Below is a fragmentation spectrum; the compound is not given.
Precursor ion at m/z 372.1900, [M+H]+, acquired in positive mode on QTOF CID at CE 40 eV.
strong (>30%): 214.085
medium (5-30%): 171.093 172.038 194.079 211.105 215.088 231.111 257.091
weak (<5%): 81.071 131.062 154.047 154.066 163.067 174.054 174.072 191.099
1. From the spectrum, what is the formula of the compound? C18H24F3N3O2
2. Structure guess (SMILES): O=C(NC1CCC(O)CC1)NC1CCN(c2ccccc2C(F)(F)F)C1
